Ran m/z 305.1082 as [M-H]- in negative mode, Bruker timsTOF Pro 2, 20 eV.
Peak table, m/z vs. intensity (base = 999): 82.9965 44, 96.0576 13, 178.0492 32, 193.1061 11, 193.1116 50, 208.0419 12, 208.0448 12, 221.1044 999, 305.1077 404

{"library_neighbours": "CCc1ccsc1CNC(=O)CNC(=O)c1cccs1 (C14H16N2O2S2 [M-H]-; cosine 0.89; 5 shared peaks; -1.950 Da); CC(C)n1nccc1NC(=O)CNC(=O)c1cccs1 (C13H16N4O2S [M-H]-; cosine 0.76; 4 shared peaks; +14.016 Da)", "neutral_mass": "306.1150", "candidate_formulas": "C9H21F2N2O5P (-0.5 ppm), C14H18N4O2S (+1.4 ppm), C9H18F4N4OS (+5.7 ppm), C13H23Cl2F3 (+8.4 ppm), C8H18ClF3N6O (-9.1 ppm); 42 CHNOPSFCl formulas within 10 ppm", "formula": "C14H18N4O2S", "fragments": "221.1044 C10H13N4O2-; 178.0492 C7H6N4O2-; 82.9965 C4H3S-", "smiles": "CC(C)C(NC(=O)c1cccs1)C(=O)Nc1ccn(C)n1"}
